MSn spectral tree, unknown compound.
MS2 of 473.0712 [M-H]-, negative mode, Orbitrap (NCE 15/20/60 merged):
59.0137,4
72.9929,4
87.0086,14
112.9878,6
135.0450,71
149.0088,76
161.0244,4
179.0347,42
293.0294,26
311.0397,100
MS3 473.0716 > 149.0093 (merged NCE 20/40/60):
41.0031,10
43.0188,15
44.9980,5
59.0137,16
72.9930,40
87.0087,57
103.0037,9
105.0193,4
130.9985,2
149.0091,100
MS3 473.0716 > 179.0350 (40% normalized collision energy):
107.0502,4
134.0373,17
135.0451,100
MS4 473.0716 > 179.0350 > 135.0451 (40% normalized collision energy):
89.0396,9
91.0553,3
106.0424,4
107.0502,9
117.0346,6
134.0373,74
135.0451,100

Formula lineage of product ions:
C22H17O12- -(C18H12O6)-> C4H5O6-
C22H17O12- -(C13H10O8)-> C9H7O4- -(CO2)-> C8H7O2-
Question: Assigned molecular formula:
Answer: C22H18O12
Question: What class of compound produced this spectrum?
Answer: Organic acids and derivatives > Carboxylic acids and derivatives > Tetracarboxylic acids and derivatives
Question: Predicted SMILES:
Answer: O=C(C=Cc1ccc(O)c(O)c1)OC(C(=O)O)C(OC(=O)C=Cc1ccc(O)c(O)c1)C(=O)O
Question: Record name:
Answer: Chicoric acid
Question: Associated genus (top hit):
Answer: Echinacea
